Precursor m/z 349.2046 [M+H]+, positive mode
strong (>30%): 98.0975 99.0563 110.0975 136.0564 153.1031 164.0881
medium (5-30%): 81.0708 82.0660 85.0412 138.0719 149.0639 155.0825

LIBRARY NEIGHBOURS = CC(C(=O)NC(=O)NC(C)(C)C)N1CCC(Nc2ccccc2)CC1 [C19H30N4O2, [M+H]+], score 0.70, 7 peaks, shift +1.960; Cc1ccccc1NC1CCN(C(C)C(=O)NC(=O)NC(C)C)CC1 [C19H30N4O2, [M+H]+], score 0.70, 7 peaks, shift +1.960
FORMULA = C18H25FN4O2
SMILES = c1(F)ccc(NC2CCN(C(C)C(=O)NC(=O)NC3CC3)CC2)cc1
INSTRUMENT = Bruker timsTOF Pro 2
COLLISION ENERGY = 60 eV
CCS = 189.4
